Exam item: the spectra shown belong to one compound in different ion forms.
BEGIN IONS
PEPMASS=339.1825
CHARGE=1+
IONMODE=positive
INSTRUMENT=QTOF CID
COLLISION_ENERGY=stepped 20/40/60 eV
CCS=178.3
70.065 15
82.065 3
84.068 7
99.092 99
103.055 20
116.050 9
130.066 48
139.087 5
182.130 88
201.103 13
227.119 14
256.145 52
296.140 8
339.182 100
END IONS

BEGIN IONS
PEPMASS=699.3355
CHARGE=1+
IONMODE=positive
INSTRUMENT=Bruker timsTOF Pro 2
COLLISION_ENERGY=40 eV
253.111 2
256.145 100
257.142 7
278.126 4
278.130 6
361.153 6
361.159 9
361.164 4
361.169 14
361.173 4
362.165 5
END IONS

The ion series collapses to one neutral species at 338.1752 from 339.1825 as [M+H]+; 338.1731 from 699.3355 as [2M+Na]+.
FORMULA	C19H22N4O2
FRAGMENTS	from the [M+H]+ precursor, 256.145 C15H18N3O+, 182.130 C9H16N3O+, 130.066 C9H8N+, 103.055 C8H7+, 99.092 C5H11N2+
SMILES	Cc1cc(CN2CCN(C(=O)CCc3ccc(C#N)cc3)CC2)no1
